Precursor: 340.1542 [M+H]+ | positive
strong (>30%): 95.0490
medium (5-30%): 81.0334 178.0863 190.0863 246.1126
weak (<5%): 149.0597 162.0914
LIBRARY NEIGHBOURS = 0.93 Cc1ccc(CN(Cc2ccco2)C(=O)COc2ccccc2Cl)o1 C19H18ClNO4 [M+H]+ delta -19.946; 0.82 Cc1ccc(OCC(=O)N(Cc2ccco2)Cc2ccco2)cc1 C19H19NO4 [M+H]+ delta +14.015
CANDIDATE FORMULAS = C20H21NO4 (-0.4 ppm), C13H27ClN3O3P (-2.7 ppm), C10H23Cl2N9 (+4.6 ppm); 25 CHNOPSFCl formulas within 5 ppm
FORMULA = C20H21NO4
FRAGMENTS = 246.1126 C14H16NO3+, 190.0863 C11H12NO2+, 178.0863 C10H12NO2+, 95.0490 C6H7O+, 81.0334 C5H5O+
RDBE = 11
SMILES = Cc1cccc(OCC(=O)N(Cc2ccco2)Cc2ccc(C)o2)c1
NAME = N-(furan-2-ylmethyl)-N-[(5-methylfuran-2-yl)methyl]-2-(3-methylphenoxy)acetamide
INSTRUMENT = Orbitrap ID-X
COLLISION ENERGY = NCE 20
